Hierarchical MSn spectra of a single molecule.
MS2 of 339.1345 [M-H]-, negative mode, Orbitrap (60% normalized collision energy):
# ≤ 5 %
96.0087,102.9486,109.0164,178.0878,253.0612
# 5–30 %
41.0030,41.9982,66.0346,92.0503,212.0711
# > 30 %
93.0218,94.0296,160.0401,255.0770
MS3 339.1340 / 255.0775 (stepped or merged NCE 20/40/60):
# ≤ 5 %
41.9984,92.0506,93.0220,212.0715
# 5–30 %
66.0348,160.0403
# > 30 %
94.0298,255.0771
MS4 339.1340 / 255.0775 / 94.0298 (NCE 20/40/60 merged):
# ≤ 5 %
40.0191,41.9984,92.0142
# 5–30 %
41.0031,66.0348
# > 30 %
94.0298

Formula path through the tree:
C19H19N2O4-, minus C5H8O gives C14H11N2O3-, minus C9H7NO2 gives C5H4NO-
Formula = C19H20N2O4
Smiles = c1(C(=O)Nc2ccc(C(C)=O)cc2)ccnc(OC2CCOCC2)c1
